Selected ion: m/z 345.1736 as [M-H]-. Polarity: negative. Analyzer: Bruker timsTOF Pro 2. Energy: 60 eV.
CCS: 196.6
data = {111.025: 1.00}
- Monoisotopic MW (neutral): 346.1805
- Proposed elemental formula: C18H23FN4O2
- What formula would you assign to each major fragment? 111.025 C6H4FO-
- Calc. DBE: 9
- Present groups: methoxy; tertiary amine; benzene ring; pyrrolidine; aryl fluoride
- Suggested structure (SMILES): COC1CC(c2nc(C3CC3)n[nH]2)N(CCOc2ccccc2F)C1
